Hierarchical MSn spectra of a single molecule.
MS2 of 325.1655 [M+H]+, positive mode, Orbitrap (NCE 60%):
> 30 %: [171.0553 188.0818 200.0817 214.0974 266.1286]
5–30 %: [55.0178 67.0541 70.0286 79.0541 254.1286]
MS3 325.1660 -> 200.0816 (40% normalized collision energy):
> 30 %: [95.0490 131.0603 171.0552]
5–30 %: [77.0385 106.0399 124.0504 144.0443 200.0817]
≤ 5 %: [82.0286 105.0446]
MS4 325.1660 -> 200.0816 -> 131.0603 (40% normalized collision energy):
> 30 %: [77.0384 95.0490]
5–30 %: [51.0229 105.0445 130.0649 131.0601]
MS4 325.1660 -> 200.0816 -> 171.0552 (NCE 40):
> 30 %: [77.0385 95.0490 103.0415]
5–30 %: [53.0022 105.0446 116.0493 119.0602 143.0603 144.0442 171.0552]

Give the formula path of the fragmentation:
C18H21N4O2+ -(C7H11NO)-> C11H10N3O+ -(C3H3NO)-> C8H7N2+
C18H21N4O2+ -(C7H11NO)-> C11H10N3O+ -(CH3N)-> C10H7N2O+
FORMULA	C18H20N4O2
NAME	7-(4-phenoxypyrimidin-2-yl)-2,7-diazaspiro[4.5]decan-3-one
SMILES	O=C1CC2(CCCN(c3nccc(Oc4ccccc4)n3)C2)CN1
